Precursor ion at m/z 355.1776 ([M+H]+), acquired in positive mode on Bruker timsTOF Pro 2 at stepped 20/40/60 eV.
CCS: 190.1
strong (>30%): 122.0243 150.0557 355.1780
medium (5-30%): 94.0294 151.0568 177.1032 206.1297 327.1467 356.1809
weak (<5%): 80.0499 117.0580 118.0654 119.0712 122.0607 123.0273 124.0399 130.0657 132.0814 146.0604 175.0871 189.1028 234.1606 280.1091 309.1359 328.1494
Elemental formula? C19H22N4O3. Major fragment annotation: 327.1467 C17H19N4O3+, 309.1359 C17H17N4O2+, 206.1297 C11H16N3O+, 177.1032 C10H13N2O+, 150.0557 C8H8NO2+, 122.0243 C6H4NO2+, 118.0654 C8H8N+, 94.0294 C5H4NO+. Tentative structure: c1ccc(C(=O)NCC2CC(=O)N(C)C2c2cccnc2)c(OCC)n1. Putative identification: 2-ethoxy-N-{[(2R,3S)-1-methyl-5-oxo-2-(pyridin-3-yl)pyrrolidin-3-yl]methyl}pyridine-3-carboxamide.
